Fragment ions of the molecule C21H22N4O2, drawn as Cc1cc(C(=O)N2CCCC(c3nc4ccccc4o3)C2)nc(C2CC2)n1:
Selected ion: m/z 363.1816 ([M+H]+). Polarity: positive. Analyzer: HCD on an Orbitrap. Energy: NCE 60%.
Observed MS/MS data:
**above 30% of base peak** 133.0760 [C8H9N2+] / 186.0915 [C12H12NO+]
**5-30%** 68.0493 [C4H6N+] / 135.0914 [C8H11N2+] / 158.0601 [C10H8NO+] / 158.0961 [C11H12N+] / 171.0678 [C11H9NO+]
